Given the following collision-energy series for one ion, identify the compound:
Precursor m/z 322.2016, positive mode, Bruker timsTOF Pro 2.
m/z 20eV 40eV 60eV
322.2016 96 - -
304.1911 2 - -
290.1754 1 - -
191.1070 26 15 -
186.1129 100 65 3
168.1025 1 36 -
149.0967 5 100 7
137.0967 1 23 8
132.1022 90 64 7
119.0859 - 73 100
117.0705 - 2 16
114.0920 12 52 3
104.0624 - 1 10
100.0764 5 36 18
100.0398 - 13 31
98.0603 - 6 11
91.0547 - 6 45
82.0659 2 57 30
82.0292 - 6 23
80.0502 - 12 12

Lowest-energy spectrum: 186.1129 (C9H16NO3+) on top. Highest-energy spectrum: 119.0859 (C9H11+) on top.
adduct: [M+H]+
formula: C18H27NO4
smiles: COC1CC(CO)N(C(=O)CCOc2cc(C)cc(C)c2C)C1
